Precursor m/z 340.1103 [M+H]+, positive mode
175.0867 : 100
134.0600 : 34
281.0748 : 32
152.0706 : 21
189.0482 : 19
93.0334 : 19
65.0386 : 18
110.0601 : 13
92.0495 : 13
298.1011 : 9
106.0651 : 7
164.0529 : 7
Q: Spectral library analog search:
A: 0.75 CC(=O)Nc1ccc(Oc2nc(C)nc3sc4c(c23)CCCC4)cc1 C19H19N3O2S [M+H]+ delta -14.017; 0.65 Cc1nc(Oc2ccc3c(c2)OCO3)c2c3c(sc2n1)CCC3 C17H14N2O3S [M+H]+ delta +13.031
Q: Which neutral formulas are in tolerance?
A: C16H19FNO4P (-1.6 ppm), C12H22ClN3O4S (+3.2 ppm), C18H17N3O2S (-3.3 ppm); 37 CHNOPSFCl formulas within 5 ppm
Q: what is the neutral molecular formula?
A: C18H17N3O2S
Q: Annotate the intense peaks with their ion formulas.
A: 281.0748 C16H13N2OS+; 189.0482 C10H9N2S+; 152.0706 C8H10NO2+; 134.0600 C8H8NO+; 93.0334 C6H5O+
Q: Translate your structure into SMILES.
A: CC(=O)Nc1cccc(Oc2nc(C)nc3sc4c(c23)CCC4)c1
Q: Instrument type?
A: Orbitrap ID-X
Q: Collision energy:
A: NCE 60
